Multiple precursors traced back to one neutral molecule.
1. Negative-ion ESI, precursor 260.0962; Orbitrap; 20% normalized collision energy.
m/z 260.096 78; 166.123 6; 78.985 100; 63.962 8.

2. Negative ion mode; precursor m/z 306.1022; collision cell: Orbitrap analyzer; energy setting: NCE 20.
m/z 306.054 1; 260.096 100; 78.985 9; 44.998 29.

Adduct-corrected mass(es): 261.1035 from 260.0962 as [M-H]-, 261.1040 from 306.1022 as [M+HCOO]-.
Formula: C11H19NO4S
Fragments: from the [M-H]- precursor, 166.123 C10H16NO-; 78.985 CH3O2S-; 63.962 O2S-
Smiles: C(=O)(NC1CCCC1)C1(CS(C)(=O)=O)COC1
